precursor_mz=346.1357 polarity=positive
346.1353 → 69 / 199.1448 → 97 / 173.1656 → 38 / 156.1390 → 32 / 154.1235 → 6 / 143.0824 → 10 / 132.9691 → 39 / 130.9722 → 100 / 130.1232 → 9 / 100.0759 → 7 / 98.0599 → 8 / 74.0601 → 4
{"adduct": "[M+H]+", "candidate_formulas": "C11H25FN3O4PS (-0.9 ppm), C15H24ClN3O2S (+1.9 ppm), C10H24FN5O3S2 (-5.9 ppm), C11H20N7O4P (-8.7 ppm); 67 CHNOPSFCl formulas within 10 ppm", "formula": "C15H24ClN3O2S", "fragments": "199.1448 C10H19N2O2+; 173.1656 C9H21N2O+; 156.1390 C9H18NO+; 143.0824 C6H11N2O2+; 130.9722 C5H4ClS+; 130.1232 C7H16NO+; 100.0759 C5H10NO+; 98.0599 C5H8NO+", "smiles": "CC(C)CN1CCOC(CNC(=O)NCc2ccc(Cl)s2)C1", "instrument": "Bruker timsTOF Pro 2", "collision_energy": "stepped 20/40/60 eV", "ccs": "176.1"}
